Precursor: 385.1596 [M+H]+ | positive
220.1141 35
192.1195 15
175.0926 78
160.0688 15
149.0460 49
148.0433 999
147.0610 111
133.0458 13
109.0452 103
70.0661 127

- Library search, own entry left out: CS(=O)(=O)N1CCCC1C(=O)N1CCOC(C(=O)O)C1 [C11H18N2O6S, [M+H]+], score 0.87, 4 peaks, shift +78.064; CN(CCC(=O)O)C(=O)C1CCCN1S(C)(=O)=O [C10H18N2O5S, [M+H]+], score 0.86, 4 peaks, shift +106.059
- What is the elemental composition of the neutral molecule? C18H25FN2O4S
- Identify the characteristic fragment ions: 109.0452 = fluorobenzyl; 70.0661 = pyrrolinium (proline/pyrrolidine immonium)
- Which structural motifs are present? amide; alcohol; sulfonamide; benzene ring; piperidine; pyrrolidine; aryl fluoride
- Give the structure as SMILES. C1CC(C(=O)N2CCC(O)(Cc3cccc(F)c3)CC2)N(S(C)(=O)=O)C1
- MS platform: Bruker timsTOF Pro 2
- Collision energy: 40 eV
- Collision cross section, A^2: 189.8
